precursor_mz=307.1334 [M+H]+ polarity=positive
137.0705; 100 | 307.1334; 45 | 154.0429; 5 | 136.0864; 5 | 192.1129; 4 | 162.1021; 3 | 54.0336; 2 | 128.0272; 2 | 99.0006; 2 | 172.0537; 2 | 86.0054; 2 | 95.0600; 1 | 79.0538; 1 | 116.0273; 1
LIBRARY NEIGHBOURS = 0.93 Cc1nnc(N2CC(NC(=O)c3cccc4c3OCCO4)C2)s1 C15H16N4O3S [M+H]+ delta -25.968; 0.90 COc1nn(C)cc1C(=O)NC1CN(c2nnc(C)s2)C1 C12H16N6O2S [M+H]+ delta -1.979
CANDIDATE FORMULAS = C13H18N6OS (-0.5 ppm), C18H20F2S (+2.4 ppm), C7H21Cl2FN8 (+3.6 ppm), C8H18F4N6S (+3.7 ppm), C15H19ClN4O (+4.5 ppm); 19 CHNOPSFCl formulas within 5 ppm
FORMULA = C13H18N6OS
FRAGMENTS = 192.1129 C10H14N3O+; 154.0429 C6H8N3S+; 137.0705 C7H9N2O+; 136.0864 C7H10N3+
SMILES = Cc1nnc(N2CC(NC(=O)c3c(C)nn(C)c3C)C2)s1
NAME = 1,3,5-trimethyl-N-[1-(5-methyl-1,3,4-thiadiazol-2-yl)azetidin-3-yl]-1H-pyrazole-4-carboxamide
INSTRUMENT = Orbitrap ID-X
COLLISION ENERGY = stepped or merged NCE 20/30/60
